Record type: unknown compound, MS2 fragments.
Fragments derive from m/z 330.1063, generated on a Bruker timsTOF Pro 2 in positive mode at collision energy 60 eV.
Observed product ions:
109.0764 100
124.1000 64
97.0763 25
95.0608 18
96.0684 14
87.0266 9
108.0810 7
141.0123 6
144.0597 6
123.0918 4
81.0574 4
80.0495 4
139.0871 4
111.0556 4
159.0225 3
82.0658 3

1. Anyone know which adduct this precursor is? [M+H]+
2. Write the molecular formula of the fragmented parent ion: C12H20N5O2S2+
3. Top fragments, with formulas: 124.1000 C7H12N2+, 109.0764 C6H9N2+, 97.0763 C5H9N2+
4. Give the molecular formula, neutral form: C12H19N5O2S2
5. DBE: 6
6. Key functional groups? aniline nitrogen, sulfonamide, pyrazole
7. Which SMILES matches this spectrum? CCn1nc(C)c(S(=O)(=O)Nc2nnc(C(C)C)s2)c1C
